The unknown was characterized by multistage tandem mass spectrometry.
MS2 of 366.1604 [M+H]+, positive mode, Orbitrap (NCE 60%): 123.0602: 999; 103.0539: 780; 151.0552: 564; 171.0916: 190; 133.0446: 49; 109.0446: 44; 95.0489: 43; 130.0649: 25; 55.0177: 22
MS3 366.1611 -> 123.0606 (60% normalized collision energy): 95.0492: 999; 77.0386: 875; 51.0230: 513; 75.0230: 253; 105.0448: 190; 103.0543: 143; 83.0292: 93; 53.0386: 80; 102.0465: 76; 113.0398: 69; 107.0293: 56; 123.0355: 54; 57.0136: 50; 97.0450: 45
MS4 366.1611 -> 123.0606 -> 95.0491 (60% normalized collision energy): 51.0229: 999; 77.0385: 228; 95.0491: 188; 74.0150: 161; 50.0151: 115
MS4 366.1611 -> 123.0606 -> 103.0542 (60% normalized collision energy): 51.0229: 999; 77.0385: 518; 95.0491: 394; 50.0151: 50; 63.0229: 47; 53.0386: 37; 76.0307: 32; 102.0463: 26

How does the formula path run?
C21H21FN3O2+ -(C13H13N3O2)-> C8H8F+ -(FH)-> C8H7+
Give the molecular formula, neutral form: C21H20FN3O2
Structure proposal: Cc1nn(CC(=O)NC2CCOc3ccc(F)cc32)cc1-c1ccccc1
